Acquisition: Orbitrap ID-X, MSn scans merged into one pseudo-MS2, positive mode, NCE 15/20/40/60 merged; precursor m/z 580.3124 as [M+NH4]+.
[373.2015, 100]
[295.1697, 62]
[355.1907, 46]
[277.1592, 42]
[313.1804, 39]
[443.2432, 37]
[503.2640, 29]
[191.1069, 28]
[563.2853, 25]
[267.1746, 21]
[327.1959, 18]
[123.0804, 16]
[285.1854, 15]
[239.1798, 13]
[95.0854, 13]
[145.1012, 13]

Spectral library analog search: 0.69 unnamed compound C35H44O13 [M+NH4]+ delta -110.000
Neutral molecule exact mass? 562.2778
Which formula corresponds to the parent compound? C30H42O10
Compound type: Diterpenoids
Does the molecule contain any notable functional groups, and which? ester; ketone
Assigned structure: CCCC(=O)OC1C(C)CC2(OC(C)=O)C(=O)C3(C)C4CC(C)(C)C(OC(C)=O)C4C(=O)C3(C)C(OC(C)=O)C12
